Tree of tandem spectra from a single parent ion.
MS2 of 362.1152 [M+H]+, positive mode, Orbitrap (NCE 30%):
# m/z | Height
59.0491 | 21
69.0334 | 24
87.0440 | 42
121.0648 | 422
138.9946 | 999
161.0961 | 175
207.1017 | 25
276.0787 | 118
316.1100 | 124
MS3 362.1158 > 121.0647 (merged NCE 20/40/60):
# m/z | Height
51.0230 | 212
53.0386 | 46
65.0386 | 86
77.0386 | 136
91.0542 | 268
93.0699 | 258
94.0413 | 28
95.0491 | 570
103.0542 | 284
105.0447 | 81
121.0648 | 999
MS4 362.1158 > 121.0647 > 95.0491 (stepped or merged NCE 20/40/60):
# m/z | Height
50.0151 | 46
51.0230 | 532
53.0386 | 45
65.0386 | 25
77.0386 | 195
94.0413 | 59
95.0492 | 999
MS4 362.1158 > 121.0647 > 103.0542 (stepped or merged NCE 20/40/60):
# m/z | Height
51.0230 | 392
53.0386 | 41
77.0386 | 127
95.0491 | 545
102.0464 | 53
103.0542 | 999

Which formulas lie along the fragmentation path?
C19H21ClNO4+ -(C11H12ClNO3)-> C8H9O+ -(C2H2)-> C6H7O+
C19H21ClNO4+ -(C11H12ClNO3)-> C8H9O+ -(H2O)-> C8H7+
Molecular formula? C19H20ClNO4
What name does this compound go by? bezafibrate
Structure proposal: CC(C)(Oc1ccc(CCNC(=O)c2ccc(Cl)cc2)cc1)C(=O)O
